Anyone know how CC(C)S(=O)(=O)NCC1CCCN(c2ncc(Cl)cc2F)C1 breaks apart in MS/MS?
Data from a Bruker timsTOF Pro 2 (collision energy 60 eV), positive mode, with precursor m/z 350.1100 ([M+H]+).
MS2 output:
{"mz": [129.986,132.001,137.051,146.005,146.017,147.013,159.012,171.012,173.028,185.028,199.044,211.044],
 "intensity": [16,6,7,4,8,12,25,9,100,11,5,19]}
Ion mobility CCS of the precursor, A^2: 173.7
